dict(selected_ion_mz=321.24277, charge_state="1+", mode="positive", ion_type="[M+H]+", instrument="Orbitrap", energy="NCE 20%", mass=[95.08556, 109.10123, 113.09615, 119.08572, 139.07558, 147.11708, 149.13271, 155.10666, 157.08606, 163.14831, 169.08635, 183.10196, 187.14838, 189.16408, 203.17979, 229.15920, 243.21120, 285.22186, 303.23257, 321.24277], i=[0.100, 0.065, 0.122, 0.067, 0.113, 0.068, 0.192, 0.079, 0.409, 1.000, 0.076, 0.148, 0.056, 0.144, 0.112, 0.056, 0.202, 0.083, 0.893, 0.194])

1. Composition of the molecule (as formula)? C20H32O3
2. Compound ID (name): Grindelic acid
3. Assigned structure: CC1=CCC2C(C)(C)CCCC2(C)C12CCC(C)(CC(=O)O)O2
